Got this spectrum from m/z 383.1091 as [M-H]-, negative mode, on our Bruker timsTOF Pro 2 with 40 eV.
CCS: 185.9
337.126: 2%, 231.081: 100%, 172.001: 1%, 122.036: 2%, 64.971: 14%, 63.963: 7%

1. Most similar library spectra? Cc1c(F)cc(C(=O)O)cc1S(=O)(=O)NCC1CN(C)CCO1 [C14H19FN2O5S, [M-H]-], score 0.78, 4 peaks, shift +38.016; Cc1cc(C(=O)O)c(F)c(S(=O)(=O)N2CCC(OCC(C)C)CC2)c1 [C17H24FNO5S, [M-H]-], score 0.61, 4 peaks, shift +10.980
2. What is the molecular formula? C17H21FN2O5S
3. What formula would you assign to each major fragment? 64.971 HO2S-, 63.963 O2S-
4. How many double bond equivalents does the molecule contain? 8
5. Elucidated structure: Cc1cc(C(=O)O)c(F)c(S(=O)(=O)N2CCC3(CCN(C)C3=O)CC2)c1
